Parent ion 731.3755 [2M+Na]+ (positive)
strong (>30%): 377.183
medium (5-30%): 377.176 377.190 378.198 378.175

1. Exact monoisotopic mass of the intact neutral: 354.1943
2. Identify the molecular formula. C21H26N2O3
3. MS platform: Bruker timsTOF Pro 2
4. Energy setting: 40 eV
5. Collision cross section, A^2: 266.7
